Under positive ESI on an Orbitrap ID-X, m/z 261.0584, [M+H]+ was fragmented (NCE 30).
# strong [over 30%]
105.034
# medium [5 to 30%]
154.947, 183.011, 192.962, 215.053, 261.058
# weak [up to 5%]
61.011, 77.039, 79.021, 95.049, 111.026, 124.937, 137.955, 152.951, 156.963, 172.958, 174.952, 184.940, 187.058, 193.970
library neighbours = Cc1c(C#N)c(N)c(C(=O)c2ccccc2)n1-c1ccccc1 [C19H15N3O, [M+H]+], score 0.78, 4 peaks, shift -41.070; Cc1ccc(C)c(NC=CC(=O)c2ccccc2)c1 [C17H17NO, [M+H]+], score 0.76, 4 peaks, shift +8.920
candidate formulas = C14H12O3S (+1.6 ppm), C14H10ClFN2 (-2.0 ppm), C9H7F3N4O2 (-3.8 ppm), C15H5FN4 (+5.0 ppm); 16 CHNOPSFCl formulas within 5 ppm
formula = C14H12O3S
precursor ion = C14H13O3S+
fragments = 215.053 C13H11OS+, 183.011 C8H7O3S+, 105.034 C7H5O+
smiles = CC(C(=O)O)c1ccc(C(=O)c2ccccc2)s1
name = tiaprofenic acid
